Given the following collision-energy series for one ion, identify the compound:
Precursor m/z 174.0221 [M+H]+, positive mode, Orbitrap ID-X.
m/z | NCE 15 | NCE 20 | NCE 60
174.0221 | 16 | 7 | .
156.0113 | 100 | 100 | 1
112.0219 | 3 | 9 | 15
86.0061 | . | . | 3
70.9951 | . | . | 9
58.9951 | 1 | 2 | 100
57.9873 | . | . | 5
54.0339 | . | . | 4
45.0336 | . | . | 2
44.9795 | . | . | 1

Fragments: 156.0113 C6H6NO2S+, 112.0219 C5H6NS+
Formula: C6H7NO3S
Smiles: CC(O)c1ncc(C(=O)O)s1
